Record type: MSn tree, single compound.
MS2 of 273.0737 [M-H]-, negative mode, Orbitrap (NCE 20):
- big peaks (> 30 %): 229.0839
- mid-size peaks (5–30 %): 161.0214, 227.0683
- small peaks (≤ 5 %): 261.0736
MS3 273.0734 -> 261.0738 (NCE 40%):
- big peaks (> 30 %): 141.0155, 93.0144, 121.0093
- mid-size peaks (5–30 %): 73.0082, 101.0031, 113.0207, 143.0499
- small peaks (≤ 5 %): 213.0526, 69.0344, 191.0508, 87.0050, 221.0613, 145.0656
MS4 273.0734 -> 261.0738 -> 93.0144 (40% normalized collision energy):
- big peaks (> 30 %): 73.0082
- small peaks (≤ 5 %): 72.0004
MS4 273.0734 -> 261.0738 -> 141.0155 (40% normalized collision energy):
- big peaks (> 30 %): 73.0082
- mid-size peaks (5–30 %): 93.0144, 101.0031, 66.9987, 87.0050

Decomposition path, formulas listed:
C13H12F3O3- -(C)-> C12H12F3O3-
Assigned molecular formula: C13H13F3O3. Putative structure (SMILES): O=C(O)C1(c2cccc(C(F)(F)F)c2)CCOCC1. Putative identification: 4-[3-(trifluoromethyl)phenyl]oxane-4-carboxylic acid.
